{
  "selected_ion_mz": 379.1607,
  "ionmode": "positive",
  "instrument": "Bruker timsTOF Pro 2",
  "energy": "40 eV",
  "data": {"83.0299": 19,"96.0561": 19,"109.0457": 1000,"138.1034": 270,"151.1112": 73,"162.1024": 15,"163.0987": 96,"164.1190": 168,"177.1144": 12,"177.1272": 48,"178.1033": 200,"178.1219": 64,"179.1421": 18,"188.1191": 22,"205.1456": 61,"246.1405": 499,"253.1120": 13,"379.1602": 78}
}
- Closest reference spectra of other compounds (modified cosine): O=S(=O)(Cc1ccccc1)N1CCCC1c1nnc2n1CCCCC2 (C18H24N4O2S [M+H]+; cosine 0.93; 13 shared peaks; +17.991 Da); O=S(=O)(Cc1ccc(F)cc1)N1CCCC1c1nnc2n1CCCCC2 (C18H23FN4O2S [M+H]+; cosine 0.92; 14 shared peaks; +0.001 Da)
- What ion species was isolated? [M+H]+
- Monoisotopic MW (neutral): 378.1526
- Formula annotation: C18H23FN4O2S
- Canonical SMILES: O=S(=O)(Cc1ccccc1F)N1CCCC1c1nnc2n1CCCCC2
